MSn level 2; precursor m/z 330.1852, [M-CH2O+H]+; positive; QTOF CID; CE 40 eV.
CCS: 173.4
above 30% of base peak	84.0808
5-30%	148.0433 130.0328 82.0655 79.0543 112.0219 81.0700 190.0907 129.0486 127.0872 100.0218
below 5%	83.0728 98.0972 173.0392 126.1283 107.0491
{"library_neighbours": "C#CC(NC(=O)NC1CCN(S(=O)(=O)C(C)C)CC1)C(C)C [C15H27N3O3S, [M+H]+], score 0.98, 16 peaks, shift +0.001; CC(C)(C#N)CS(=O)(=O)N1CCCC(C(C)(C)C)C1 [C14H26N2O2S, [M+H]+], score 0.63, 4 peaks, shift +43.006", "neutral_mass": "359.1879", "formula": "C16H29N3O4S", "groups": "sulfone, tertiary amine, urea, morpholine, pyrrolidine", "smiles": "CC1(C)CN(CCNC(=O)N2CC3CS(=O)(=O)CC3(C)C2)CCO1"}
